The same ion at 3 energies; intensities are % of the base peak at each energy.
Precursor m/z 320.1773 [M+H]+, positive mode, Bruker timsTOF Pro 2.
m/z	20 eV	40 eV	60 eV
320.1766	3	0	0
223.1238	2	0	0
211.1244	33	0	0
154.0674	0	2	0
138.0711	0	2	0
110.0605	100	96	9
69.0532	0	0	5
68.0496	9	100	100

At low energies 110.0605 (C6H8NO+) dominates the spectrum; 68.0496 (C4H6N+) does so at high energies.
Q: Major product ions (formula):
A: 211.1244 C11H16FN2O+; 110.0605 C6H8NO+; 68.0496 C4H6N+
Q: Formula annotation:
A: C17H22FN3O2
Q: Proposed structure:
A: Cc1ccc(F)cc1NC(=O)C(C)N(C)Cc1c(C)noc1C
Q: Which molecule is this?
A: 2-{[(3,5-dimethyl-1,2-oxazol-4-yl)methyl](methyl)amino}-N-(5-fluoro-2-methylphenyl)propanamide
